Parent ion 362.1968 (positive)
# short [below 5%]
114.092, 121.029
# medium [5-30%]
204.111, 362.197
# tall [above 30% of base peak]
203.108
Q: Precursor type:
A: [M+H]+
Q: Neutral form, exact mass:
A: 361.1889
Q: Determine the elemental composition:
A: C20H27NO5
Q: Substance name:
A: 2-{1-[3-(cyclohexyloxy)phenyl]-N-(oxan-4-yl)formamido}acetic acid
Q: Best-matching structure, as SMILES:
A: O=C(O)CN(C(=O)c1cccc(OC2CCCCC2)c1)C1CCOCC1
Q: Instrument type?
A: Bruker timsTOF Pro 2
Q: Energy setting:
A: 20 eV
Q: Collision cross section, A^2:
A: 193.1
